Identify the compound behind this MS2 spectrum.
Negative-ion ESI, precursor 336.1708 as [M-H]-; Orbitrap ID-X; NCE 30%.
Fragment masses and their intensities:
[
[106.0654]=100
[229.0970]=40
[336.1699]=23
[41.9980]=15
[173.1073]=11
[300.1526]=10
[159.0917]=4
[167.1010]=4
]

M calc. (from [M-H]-): 336.1708 + 1.0073 = 337.1781 Da
My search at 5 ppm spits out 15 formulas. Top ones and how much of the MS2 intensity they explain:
C12H27N5O4S -0.9 ppm, 87%
C10H21F2N9O2 -1.6 ppm, 91%
C20H23N3O2 -2.8 ppm, 93%
Record: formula C20H23N3O2; mass accuracy -2.8 ppm; RDBE 11; chosen by fragment support.
MS2 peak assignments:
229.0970 C13H13N2O2-, loss of C7H9N
173.1073 C11H13N2-, loss of C9H9NO2
159.0917 C10H11N2-, loss of C10H11NO2
106.0654 C7H8N-, loss of C13H14N2O2
41.9980 CNO-, loss of C19H22N2O; cyanate
Which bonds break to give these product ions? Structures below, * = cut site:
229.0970 *C(=O)NC1CCN(c2ccc(C)c(C)c2)C1=O
106.0654 *Nc1ccccc1C
Result: 3-[1-(3,4-DIMETHYLPHENYL)-2-OXOPYRROLIDIN-3-YL]-1-(2-METHYLPHENYL)UREA | C20H23N3O2 | Cc1ccc(N2CCC(NC(=O)Nc3ccccc3C)C2=O)cc1C
